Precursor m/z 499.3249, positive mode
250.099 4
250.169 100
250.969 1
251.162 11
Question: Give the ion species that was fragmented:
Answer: [2M+H]+
Question: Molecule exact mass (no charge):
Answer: 249.1590
Question: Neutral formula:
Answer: C12H19N5O
Question: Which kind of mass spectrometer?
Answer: Bruker timsTOF Pro 2
Question: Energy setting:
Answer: 20 eV
Question: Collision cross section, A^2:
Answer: 222.2
